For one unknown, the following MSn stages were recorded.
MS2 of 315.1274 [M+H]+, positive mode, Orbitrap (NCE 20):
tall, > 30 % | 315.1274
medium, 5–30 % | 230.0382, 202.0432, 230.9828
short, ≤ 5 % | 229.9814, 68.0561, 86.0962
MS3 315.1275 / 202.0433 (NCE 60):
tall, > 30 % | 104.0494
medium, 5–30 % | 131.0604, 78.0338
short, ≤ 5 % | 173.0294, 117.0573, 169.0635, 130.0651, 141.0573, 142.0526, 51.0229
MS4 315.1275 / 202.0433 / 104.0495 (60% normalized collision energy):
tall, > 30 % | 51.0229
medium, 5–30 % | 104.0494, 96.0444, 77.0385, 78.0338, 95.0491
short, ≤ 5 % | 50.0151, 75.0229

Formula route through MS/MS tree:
C16H19N4OS+, minus C6H11NO gives C10H8N3S+
FORMULA: C16H18N4OS
SMILES: N1(C(=O)CSc2ccc(-c3ccncc3)nn2)CCCCC1
